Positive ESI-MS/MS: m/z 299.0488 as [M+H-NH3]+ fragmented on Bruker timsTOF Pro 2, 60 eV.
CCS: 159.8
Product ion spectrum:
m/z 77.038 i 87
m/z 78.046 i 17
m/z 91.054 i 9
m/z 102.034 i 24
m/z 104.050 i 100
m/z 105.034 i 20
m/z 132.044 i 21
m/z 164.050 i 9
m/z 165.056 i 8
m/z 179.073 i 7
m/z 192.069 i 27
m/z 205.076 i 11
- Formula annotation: C15H13N3O3S
- 2D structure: CN(c1ccccc1C(N)=O)S(=O)(=O)c1ccccc1C#N
